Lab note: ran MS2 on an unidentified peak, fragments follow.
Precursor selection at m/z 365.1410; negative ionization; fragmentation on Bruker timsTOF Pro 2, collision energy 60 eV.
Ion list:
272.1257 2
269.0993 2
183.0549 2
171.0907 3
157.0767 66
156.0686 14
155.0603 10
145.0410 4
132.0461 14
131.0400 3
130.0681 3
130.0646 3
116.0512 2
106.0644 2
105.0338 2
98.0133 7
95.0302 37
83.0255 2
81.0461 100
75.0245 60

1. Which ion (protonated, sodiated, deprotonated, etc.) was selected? [M-H]-
2. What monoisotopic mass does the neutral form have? 366.1492
3. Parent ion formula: C20H18FN4O2-
4. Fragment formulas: 157.0767 C10H9N2-; 81.0461 C4H5N2-; 75.0245 C6H3-
5. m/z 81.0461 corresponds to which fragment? C4H5N2-
6. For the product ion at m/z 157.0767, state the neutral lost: C10H9FN2O2
7. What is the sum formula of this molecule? C20H19FN4O2
8. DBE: 13
9. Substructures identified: amide; benzene ring; imidazole; aryl fluoride
10. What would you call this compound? 2-[(2-fluorophenyl)formamido]-N-{[2-(2-methyl-1H-imidazol-1-yl)phenyl]methyl}acetamide
11. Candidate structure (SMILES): c1ccc(CNC(=O)CNC(=O)c2ccccc2F)c(-n2ccnc2C)c1
